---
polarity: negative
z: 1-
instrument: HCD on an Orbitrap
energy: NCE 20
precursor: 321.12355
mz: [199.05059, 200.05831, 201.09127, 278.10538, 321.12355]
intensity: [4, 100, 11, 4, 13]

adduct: [M-H]-
candidate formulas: C15H22F3O2P (-0.4 ppm), C14H18F4N2O2 (+1.2 ppm), C19H18N2O3 (-2.8 ppm), C10H20FN6O3P (-3.2 ppm); 25 CHNOPSFCl formulas within 5 ppm
formula: C19H18N2O3
groups: amide, benzene ring, pyridine, furan
name: 5-[(2,5-dimethylphenoxy)methyl]-N-(4-pyridinyl)-2-furamide
smiles: c1cc(COc2cc(C)ccc2C)oc1C(=O)Nc1ccncc1
